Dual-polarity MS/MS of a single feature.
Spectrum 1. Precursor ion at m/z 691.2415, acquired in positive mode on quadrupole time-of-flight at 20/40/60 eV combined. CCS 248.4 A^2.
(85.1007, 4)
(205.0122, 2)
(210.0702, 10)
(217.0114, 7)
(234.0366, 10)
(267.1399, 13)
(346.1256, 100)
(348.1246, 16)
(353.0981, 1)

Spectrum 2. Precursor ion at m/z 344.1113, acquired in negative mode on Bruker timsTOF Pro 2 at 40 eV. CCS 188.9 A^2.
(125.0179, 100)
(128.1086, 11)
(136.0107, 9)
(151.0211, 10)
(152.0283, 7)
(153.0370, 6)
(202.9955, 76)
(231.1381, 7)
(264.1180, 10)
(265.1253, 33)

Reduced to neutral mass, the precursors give 345.1171 from 691.2415 as [2M+H]+, 345.1186 from 344.1113 as [M-H]-.
Write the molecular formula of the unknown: C14H23N3O3S2
Which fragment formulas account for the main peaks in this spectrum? from the [2M+H]+ precursor, 346.1256 C14H24N3O3S2+, 234.0366 C7H12N3O2S2+, 210.0702 C9H12N3OS+, 85.1007 C6H13+
Putative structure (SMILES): C1CN(C(=O)C(C)C(C)(C)C)Cc2sc(NS(C)(=O)=O)nc21
